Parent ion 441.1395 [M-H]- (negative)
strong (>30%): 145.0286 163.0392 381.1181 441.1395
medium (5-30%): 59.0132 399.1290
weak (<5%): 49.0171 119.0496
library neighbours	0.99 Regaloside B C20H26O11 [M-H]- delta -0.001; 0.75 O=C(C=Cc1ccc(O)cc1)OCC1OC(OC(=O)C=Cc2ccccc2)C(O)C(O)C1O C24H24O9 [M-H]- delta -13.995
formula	C20H26O11
class	Lipids and lipid-like molecules > Glycerolipids
np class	Shikimates and Phenylpropanoids > Phenylpropanoids (C6-C3)
groups	ester, phenol, alcohol, glycoside, benzene ring
smiles	CC(=O)OCC(COC1OC(CO)C(O)C(O)C1O)OC(=O)C=Cc1ccc(O)cc1
name	Regaloside I
instrument	Orbitrap ID-X
collision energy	20% (normalized)
